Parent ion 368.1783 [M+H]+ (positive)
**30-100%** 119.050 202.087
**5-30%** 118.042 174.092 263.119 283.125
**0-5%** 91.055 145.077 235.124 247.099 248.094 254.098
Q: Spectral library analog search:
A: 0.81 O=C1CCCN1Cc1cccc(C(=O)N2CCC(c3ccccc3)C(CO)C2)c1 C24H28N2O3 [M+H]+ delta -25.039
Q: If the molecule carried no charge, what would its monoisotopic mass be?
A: 367.1696
Q: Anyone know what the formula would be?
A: C21H22FN3O2
Q: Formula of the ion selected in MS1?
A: C21H23FN3O2+
Q: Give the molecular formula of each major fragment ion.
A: 283.125 C17H16FN2O+; 254.098 C16H13FNO+; 202.087 C12H12NO2+; 174.092 C11H12NO+; 119.050 C8H7O+
Q: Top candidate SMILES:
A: O=C(Nc1ccc2c(c1F)CCNC2)c1ccc(CN2CCCC2=O)cc1
Q: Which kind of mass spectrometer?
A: Bruker timsTOF Pro 2
Q: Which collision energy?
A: 40 eV
Q: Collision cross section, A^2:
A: 181.2
